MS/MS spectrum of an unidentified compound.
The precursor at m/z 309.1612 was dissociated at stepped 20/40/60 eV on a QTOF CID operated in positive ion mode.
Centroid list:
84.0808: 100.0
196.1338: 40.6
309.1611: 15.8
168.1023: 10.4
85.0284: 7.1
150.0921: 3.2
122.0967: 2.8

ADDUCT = [M+H]+
FORMULA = C16H21FN2O3
GROUPS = amide; pyridine; piperidine; aryl fluoride
SMILES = CCOC1CC1C(=O)N1CCCC(Oc2ncccc2F)C1
